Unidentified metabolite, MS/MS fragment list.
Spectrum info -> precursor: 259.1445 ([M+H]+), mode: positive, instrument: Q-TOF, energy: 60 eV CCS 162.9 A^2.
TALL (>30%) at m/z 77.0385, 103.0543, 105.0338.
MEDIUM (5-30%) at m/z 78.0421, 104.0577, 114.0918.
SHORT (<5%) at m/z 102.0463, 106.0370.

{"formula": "C15H18N2O2", "groups": "tertiary amine, benzene ring, morpholine", "smiles": "C1COCC(C)N1Cc1ncc(-c2ccccc2)o1"}
